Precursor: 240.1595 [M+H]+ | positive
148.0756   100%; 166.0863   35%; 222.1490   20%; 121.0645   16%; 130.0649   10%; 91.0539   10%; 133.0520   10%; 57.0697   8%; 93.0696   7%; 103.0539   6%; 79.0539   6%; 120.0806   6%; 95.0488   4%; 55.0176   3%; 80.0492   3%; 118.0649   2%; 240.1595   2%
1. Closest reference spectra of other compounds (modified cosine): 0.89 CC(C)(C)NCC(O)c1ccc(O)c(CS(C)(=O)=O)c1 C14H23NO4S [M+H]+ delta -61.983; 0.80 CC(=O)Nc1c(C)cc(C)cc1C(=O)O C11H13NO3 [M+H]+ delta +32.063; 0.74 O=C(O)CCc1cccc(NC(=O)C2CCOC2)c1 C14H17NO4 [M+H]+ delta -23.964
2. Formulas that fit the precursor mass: C13H21NO3 (+0.3 ppm), C8H22ClN5O (+3.9 ppm), C10H22FNO4 (-4.4 ppm); 6 CHNOPSFCl formulas within 5 ppm
3. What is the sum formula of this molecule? C13H21NO3
4. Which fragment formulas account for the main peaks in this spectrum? 222.1490 C13H20NO2+; 166.0863 C9H12NO2+; 148.0756 C9H10NO+; 133.0520 C8H7NO+; 130.0649 C9H8N+; 121.0645 C8H9O+; 91.0539 C7H7+; 57.0697 C4H9+
5. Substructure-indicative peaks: 91.0539 = benzyl/tropylium, 57.0697 = butyl cation
6. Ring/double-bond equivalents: 4
7. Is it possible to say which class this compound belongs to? Benzyl alcohols
8. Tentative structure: CC(C)(C)NCC(O)c1ccc(O)c(CO)c1
9. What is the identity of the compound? Salbutamol
10. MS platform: Orbitrap ID-X
11. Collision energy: NCE 20/30/60 merged
